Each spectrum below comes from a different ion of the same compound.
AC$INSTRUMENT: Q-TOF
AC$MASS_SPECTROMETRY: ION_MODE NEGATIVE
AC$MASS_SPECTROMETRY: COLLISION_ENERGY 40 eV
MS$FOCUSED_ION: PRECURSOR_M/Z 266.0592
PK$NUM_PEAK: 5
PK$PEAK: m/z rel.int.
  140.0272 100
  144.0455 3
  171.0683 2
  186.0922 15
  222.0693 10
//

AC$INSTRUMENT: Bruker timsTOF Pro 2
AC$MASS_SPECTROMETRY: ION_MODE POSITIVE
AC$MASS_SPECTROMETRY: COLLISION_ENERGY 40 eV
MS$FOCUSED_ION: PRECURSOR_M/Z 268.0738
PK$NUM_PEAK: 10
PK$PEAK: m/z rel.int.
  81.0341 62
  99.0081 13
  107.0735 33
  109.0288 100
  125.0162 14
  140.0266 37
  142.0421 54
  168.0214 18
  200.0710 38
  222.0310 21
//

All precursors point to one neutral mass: 267.0665 from 266.0592 as [M-H]-, 267.0665 from 268.0738 as [M+H]+.
Q: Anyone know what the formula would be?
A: C13H14ClNO3
Q: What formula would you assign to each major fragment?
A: from the [M-H]- precursor, 222.0693 C12H13ClNO-, 186.0922 C12H12NO-, 140.0272 C7H7ClN-
Q: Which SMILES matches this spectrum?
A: Cc1ccc(NC(=O)C2(C(=O)O)CC2C)cc1Cl
